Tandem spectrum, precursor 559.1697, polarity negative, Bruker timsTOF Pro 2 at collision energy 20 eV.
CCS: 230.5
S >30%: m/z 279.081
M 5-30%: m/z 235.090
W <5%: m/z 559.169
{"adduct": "[2M-H]-", "formula": "C13H16N2O3S", "precursor_ion": "C26H31N4O6S2-", "fragments": "279.081 C13H15N2O3S-, 235.090 C12H15N2OS-", "groups": "carboxylic acid; amide; thiazole", "smiles": "O=C(O)c1csc(CNC(=O)C2CC3CCC2C3)n1"}
